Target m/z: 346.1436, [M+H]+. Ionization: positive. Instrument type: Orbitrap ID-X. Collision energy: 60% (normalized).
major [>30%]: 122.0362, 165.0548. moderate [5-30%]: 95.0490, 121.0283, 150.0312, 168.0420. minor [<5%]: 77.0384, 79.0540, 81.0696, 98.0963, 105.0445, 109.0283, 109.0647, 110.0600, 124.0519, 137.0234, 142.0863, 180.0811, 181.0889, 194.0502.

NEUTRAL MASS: 345.1365
FORMULA: C22H19NO3
SMILES: COc1cccc(C(=O)Nc2ccc3c(c2)Cc2ccccc2-3)c1OC
